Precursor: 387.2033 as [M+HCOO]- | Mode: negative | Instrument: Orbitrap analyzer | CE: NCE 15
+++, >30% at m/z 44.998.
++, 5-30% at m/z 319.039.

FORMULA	C19H26N4O2
PRECURSOR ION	C20H27N4O4-
SMILES	CCCCOc1ccc(NC(=O)NCc2cc(C3CC3)n(C)n2)cc1
